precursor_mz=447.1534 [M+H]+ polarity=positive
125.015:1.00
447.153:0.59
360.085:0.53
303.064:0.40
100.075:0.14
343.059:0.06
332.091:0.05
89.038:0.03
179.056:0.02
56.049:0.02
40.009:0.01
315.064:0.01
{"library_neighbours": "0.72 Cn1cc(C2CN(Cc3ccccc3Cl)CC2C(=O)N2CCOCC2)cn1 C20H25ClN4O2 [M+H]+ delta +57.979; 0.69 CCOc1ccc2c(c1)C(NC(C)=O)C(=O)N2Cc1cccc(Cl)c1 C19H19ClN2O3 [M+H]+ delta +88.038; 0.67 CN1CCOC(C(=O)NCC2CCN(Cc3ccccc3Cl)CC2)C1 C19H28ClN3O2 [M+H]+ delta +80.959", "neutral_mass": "446.1469", "formula": "C20H23ClN6O4", "fragments": "360.085 C16H15ClN5O3+, 303.064 C14H12ClN4O2+, 125.015 C7H6Cl+", "groups": "amide, tertiary amine, benzene ring, morpholine, imidazole, pyrimidine, aryl chloride", "smiles": "Cn1c(=O)n(Cc2ccc(Cl)cc2)c(=O)c2c1nc(CN1CCOCC1)n2CC(N)=O", "instrument": "Orbitrap ID-X, MSn scans merged into one pseudo-MS2", "collision_energy": "NCE 20/30/40/60 merged"}
